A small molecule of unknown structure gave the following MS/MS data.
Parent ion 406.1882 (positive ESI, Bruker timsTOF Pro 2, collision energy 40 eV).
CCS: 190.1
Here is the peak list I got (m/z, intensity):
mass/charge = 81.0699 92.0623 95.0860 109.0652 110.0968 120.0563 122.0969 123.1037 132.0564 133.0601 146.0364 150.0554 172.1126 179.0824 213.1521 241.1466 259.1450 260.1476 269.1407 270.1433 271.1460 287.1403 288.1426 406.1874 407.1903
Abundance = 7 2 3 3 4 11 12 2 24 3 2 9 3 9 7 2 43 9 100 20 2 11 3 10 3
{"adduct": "[M+H]+", "neutral_mass": "405.1801", "precursor_ion": "C22H24N5O3+", "fragments": "269.1407 C15H17N4O+, 259.1450 C15H19N2O2+, 132.0564 C7H6N3+, 122.0969 C8H12N+, 120.0563 C6H6N3+", "formula": "C22H23N5O3", "rdbe": "14", "groups": "tertiary amine; nitro; benzene ring; pyridine; pyrrolidine", "smiles": "[N+](=O)([O-])c1ccc(CCN2CC3CCCC3(c3nc(-c4cccnc4)no3)C2)cc1"}
